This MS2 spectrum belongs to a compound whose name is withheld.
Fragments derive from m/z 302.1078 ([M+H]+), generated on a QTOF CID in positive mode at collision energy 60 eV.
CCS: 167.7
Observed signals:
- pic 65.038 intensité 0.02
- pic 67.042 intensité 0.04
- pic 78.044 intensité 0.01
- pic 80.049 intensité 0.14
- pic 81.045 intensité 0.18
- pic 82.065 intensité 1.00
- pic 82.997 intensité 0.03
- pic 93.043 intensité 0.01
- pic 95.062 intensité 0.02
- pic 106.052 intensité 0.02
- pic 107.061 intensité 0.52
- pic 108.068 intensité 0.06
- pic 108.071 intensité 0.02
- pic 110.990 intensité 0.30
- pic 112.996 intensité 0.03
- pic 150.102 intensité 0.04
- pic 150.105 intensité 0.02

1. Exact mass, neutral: 301.0997
2. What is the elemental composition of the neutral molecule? C14H15N5OS
3. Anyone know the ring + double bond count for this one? 10
4. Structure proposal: CC(c1nnc(-c2cccs2)o1)N1CC(n2cccn2)C1
